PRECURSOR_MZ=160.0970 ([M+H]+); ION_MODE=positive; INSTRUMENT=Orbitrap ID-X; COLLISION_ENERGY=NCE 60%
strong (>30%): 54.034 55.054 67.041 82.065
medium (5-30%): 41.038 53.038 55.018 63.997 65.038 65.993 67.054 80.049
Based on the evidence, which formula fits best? C7H13NO3. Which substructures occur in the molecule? carboxylic acid; methoxy; primary amine. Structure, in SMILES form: COC1(C(N)C(=O)O)CCC1.
